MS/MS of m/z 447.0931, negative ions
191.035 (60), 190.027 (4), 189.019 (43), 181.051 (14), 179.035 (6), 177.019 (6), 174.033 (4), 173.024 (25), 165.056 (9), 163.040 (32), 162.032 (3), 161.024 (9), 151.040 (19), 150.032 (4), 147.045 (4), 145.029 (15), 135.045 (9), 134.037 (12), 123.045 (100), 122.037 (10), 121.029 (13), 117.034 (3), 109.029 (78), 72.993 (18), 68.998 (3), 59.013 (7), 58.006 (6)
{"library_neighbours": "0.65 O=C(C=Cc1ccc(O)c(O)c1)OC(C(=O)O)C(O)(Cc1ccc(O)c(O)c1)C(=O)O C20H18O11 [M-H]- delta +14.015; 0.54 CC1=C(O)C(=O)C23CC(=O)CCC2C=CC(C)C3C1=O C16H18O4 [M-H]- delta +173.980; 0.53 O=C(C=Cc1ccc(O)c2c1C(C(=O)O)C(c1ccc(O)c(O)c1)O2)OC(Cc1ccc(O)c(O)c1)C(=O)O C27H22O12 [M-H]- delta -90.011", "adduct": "[M-H]-", "candidate_formulas": "C21H20O11 (-0.4 ppm), C17H28Cl2F2N2OS2 (+3.5 ppm), C15H16N10O5S (-4.9 ppm); 167 CHNOPSFCl formulas within 5 ppm", "formula": "C21H20O11", "fragments": "191.035 C10H7O4-, 189.019 C10H5O4-, 163.040 C9H7O3-, 123.045 C7H7O2-, 109.029 C6H5O2-", "class": "Phenylpropanoids and polyketides > Cinnamic acids and derivatives > Hydroxycinnamic acids and derivatives", "smiles": "COc1ccc(C=CC(=O)OC(C(=O)O)C(O)(Cc2ccc(O)c(O)c2)C(=O)O)cc1O", "name": "Cimicifugic acid B", "main_family": "Ranunculaceae", "instrument": "Orbitrap ID-X", "collision_energy": "NCE 60"}
